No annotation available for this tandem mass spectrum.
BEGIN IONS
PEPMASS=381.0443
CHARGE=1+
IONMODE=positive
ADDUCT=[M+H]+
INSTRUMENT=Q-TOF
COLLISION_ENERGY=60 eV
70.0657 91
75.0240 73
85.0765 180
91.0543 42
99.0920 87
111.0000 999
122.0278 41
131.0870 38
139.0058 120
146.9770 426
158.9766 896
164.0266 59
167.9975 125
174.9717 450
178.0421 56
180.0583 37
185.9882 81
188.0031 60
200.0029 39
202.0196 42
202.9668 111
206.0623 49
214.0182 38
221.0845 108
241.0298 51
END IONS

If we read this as [M+H]+, the neutral should be 381.0443 - 1.0073 = 380.0370 Da.
Formula: C14H18Cl2N2O4S, +1.6 ppm, RDBE 6 (one of 202 candidates at 10 ppm).
Consistent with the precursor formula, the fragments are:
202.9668 C8H5Cl2O2+, loss of C6H14N2O2S
185.9882 C8H6Cl2N+, loss of C6H13NO4S
174.9717 C7H5Cl2O+, loss of C7H14N2O3S
158.9766 C7H5Cl2+, loss of C7H14N2O4S
146.9770 C6H5Cl2+, loss of C8H14N2O4S
111.0000 C6H4Cl+, loss of C8H15ClN2O4S
99.0920 C5H11N2+, loss of C9H8Cl2O4S
75.0240 C6H3+, loss of C8H16Cl2N2O4S
70.0657 C4H8N+, loss of C10H11Cl2NO4S
Fragments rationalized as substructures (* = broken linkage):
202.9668 *C(C(=O)O)c1cccc(Cl)c1Cl
158.9766 *C(*)c1cccc(Cl)c1Cl
146.9770 *c1cccc(Cl)c1Cl
99.0920 *N1CCN(*)C(C)C1
What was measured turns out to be CC1CN(C(C(=O)O)c2cccc(Cl)c2Cl)CCN1S(C)(=O)=O, i.e. C14H18Cl2N2O4S.
